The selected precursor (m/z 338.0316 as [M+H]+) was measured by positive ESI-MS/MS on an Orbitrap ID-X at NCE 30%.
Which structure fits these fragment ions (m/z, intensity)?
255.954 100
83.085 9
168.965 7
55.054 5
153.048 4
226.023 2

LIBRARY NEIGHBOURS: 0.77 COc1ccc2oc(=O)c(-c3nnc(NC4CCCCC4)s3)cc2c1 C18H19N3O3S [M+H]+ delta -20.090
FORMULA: C14H16BrN3S
FRAGMENTS: 255.954 C8H7BrN3S+; 83.085 C6H11+; 55.054 C4H7+
SMILES: S=c1[nH]nc(-c2ccccc2Br)n1C1CCCCC1
NAME: 5-(2-bromophenyl)-4-cyclohexyl-4H-1,2,4-triazole-3-thiol
